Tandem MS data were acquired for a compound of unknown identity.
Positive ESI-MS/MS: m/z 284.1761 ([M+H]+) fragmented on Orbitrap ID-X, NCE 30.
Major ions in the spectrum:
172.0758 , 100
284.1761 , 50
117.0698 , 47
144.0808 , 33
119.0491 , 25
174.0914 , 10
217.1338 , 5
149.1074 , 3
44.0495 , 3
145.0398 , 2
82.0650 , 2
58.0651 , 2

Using [M+H]+, the arithmetic 284.1761 - 1.0073 gives 283.1688 Da for M.
6 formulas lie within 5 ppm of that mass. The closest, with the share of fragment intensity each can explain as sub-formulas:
C9H23ClFN7 +0.3 ppm, 46%
C17H21N3O +1.3 ppm, 100%
C7H19F2N9O +2.7 ppm, 99%
C14H22FN3O2 -2.8 ppm, 36%
C15H26NO2P -4.6 ppm, 34%
Fragment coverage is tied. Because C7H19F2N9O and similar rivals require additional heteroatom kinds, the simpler C17H21N3O is chosen (+1.3 ppm; RDBE 9).
Candidate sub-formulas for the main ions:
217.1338 C13H17N2O+, loss of C4H5N
174.0914 C11H12NO+, loss of C6H10N2
172.0758 C11H10NO+, loss of C6H12N2
149.1074 C9H13N2+, loss of C8H9NO
144.0808 C10H10N+, loss of C7H12N2O
44.0495 C2H6N+, loss of C15H16N2O
Spectrum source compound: Cc1ccc(-c2nc(CN3CC4CNCC4C3)co2)cc1, C17H21N3O.
